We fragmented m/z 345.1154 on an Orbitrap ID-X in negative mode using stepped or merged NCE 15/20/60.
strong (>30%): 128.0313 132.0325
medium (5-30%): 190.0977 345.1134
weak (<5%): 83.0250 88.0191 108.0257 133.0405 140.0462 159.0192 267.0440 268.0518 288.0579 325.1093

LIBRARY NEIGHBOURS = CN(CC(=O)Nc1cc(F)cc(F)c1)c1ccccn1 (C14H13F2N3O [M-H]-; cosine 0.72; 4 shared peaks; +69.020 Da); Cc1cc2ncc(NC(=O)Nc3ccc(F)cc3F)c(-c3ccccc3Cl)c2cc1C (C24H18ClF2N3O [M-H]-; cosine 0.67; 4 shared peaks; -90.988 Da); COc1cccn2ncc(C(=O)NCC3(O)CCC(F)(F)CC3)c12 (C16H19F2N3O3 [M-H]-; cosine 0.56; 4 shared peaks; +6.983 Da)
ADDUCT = [M-H]-
CANDIDATE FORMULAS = C20H15FN4O (-0.9 ppm), C9H17F3N6O5 (+4.1 ppm), C17H16F2N4O2 (-4.2 ppm); 42 CHNOPSFCl formulas within 5 ppm
FORMULA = C17H16F2N4O2
SMILES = CN(C)Cc1noc2ccc(NC(=O)Nc3c(F)cccc3F)cc12
